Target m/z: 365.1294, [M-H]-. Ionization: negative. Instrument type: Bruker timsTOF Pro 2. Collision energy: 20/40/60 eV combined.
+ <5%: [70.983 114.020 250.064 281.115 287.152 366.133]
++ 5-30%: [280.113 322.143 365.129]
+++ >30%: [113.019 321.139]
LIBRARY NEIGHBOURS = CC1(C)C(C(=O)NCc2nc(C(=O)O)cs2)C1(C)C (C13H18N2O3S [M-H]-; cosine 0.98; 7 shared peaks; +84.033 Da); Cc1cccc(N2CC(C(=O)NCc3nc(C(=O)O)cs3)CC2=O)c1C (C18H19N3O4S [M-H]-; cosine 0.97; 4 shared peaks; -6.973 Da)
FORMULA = C16H22N4O4S
RDBE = 8
SMILES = O=C(O)c1csc(CNC(=O)C2CCCN(C(=O)N3CCCC3)C2)n1
